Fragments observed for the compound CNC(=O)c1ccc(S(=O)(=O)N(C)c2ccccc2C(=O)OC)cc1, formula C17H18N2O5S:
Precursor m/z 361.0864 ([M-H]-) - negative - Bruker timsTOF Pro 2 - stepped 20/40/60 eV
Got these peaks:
INTENSE, over 30%: 253.134. MODERATE, 5 to 30%: 76.032 [C6H4-] 133.054 [C8H7NO-] 139.994 [C6H4O2S-] 361.087 [C17H17N2O5S-]. FAINT, up to 5%: 77.041 [C6H5-] 106.068 180.081.
Ion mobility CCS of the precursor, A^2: 181.8
